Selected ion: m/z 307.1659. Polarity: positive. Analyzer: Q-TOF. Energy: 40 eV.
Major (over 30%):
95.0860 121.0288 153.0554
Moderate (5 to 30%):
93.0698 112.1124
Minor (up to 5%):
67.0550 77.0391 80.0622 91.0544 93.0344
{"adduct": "[M+H]+", "neutral_mass": "306.1580", "precursor_ion": "C16H23N2O4+", "formula": "C16H22N2O4", "rdbe": "7", "groups": "ester, methoxy, urea, furan", "smiles": "COC(=O)c1cc(CNC(=O)NC(C2CC2)C2CC2)oc1C"}
